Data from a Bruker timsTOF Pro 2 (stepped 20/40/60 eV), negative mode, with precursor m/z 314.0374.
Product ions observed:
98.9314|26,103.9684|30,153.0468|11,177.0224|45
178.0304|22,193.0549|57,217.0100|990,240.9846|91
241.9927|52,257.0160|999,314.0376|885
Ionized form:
[M-H]-
Neutral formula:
C12H14ClN3O3S
Structural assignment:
Cc1nnc(NS(=O)(=O)c2cc(C(C)C)ccc2Cl)o1
Putative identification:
2-chloro-N-(5-methyl-1,3,4-oxadiazol-2-yl)-5-(propan-2-yl)benzene-1-sulfonamide
